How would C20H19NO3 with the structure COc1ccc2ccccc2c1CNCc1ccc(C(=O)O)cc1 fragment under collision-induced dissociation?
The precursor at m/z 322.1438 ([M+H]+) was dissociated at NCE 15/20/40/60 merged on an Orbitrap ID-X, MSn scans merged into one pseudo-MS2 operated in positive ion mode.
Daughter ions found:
115.0541	100	C9H7+
141.0697	94	C11H9+
171.0804	59	C12H11O+
89.0384	10	C7H5+
65.0384	7
143.0854	6	C11H11+
63.0228	6
91.0541	5	C7H7+
